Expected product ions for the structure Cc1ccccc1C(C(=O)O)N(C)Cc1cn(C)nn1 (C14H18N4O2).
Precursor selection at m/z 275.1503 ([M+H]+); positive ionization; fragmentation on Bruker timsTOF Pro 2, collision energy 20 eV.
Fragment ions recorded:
>30%: 127.0981 149.0600 229.1450
5-30%: 68.0501 99.0921 121.0652 131.0493 134.0968 180.1023 275.1504
<5%: 96.0561 97.0766 103.0544 192.1026 201.1388 247.1443
